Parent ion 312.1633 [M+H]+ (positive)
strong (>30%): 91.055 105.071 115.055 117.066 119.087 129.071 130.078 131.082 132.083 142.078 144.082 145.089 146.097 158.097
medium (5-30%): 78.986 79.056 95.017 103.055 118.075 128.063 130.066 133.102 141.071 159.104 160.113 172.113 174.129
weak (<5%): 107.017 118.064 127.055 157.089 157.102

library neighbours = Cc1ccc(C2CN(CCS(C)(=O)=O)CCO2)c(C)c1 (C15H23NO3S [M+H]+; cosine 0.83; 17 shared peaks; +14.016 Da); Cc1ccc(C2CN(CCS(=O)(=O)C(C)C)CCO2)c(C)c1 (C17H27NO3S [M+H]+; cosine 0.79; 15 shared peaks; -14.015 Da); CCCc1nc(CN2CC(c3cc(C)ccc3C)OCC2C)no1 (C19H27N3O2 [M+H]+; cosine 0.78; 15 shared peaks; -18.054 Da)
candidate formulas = C16H25NO3S (+1.6 ppm), C13H24ClF2N3O (-5.1 ppm), C14H22FN5S (-6.3 ppm), C9H22FN7O2S (+6.6 ppm); 24 CHNOPSFCl formulas within 10 ppm
formula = C16H25NO3S
fragments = 130.078 C10H10+; 129.071 C10H9+; 105.071 C8H9+
smiles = Cc1ccc(C)c(C2CN(CCS(C)(=O)=O)C(C)CO2)c1
name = 2-(2,5-dimethylphenyl)-4-(2-methanesulfonylethyl)-5-methylmorpholine
instrument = Bruker timsTOF Pro 2
collision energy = 60 eV
ccs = 175.1
